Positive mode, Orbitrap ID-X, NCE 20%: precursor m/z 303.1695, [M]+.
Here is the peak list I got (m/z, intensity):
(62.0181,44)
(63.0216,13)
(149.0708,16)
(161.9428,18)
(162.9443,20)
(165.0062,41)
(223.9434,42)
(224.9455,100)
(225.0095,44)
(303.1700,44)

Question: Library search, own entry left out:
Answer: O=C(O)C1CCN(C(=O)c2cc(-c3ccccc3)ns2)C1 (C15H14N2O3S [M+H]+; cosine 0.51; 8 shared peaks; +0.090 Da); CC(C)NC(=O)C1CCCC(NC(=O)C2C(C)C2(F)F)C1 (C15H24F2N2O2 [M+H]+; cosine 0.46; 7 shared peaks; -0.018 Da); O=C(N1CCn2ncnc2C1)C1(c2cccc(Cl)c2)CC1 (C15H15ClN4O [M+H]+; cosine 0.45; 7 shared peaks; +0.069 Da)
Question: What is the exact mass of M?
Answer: 303.1695
Question: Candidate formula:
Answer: C15H21N5O2
Question: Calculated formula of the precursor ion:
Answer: C15H21N5O2+
